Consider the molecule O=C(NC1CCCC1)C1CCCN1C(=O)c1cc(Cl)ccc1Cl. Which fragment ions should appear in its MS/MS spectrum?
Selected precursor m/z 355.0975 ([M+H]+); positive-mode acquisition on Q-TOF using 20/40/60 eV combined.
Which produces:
        MZ     height
---------------------
   108.984        2.8
   144.961       19.2
   172.956      100.0
   242.014       48.7
   270.009       16.3
   355.098        3.0
Ion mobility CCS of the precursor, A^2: 183.9
